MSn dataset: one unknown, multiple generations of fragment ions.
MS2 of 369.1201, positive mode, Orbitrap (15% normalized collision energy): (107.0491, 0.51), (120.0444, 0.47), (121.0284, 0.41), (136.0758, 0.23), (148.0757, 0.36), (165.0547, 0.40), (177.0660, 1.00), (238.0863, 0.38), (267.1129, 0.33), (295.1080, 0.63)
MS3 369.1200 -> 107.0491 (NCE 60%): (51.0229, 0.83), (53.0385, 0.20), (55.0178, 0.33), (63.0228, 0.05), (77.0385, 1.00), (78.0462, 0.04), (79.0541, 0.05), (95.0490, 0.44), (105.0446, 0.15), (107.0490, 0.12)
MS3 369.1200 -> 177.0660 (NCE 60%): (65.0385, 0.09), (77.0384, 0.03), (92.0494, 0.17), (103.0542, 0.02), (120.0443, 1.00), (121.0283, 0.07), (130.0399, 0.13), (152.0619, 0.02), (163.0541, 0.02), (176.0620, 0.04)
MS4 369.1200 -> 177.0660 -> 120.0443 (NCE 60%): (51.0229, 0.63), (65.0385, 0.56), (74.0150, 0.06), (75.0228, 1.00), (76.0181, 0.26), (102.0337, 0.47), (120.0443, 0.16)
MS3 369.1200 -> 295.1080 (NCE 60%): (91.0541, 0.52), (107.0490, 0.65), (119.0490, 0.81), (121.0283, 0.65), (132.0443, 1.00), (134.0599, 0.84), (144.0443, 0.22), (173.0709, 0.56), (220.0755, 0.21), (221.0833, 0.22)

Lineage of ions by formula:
C18H17N4O5+ -(C11H10N4O4)-> C7H7O+
ADDUCT: [M+H]+
FORMULA: C18H16N4O5
SMILES: O=C(Cn1nnc2ccccc2c1=O)NC(Cc1ccc(O)cc1)C(=O)O
